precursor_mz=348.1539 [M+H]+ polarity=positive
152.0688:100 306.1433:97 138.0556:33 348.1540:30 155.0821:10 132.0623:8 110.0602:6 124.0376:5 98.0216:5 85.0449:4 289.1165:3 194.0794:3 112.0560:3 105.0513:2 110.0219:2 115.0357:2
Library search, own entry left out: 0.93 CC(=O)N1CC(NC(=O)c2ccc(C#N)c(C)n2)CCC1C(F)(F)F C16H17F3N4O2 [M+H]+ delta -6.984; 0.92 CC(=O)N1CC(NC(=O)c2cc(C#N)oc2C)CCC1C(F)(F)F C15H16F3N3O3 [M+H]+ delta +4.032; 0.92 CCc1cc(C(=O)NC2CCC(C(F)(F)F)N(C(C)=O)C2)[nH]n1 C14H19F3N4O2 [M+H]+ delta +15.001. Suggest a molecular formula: C15H20F3N3O3. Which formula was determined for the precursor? C15H21F3N3O3+. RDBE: 6. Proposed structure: CCCc1nc(C(=O)NC2CCC(C(F)(F)F)N(C(C)=O)C2)co1. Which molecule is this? N-[1-acetyl-6-(trifluoromethyl)piperidin-3-yl]-2-propyl-1,3-oxazole-4-carboxamide. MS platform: Bruker timsTOF Pro 2. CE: stepped 20/40/60 eV. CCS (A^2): 172.2.
